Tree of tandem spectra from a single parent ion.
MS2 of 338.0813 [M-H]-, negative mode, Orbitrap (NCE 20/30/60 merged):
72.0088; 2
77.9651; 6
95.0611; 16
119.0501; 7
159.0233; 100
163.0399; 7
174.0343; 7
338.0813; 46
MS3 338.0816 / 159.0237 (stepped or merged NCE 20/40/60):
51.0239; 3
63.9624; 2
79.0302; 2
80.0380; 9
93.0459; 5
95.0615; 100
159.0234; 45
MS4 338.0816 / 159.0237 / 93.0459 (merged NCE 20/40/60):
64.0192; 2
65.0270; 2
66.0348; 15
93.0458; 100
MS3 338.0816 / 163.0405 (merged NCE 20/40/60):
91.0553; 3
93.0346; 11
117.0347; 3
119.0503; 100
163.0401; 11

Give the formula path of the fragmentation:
C14H16N3O5S-, minus C9H9NO3 gives C5H7N2O2S-, minus H2O2S gives C5H5N2-
C14H16N3O5S-, minus C5H9N3O2S gives C9H7O3-
{"formula": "C14H17N3O5S", "smiles": "Cc1c(S(=O)(=O)NC(Cc2ccc(O)cc2)C(=O)O)cnn1C"}
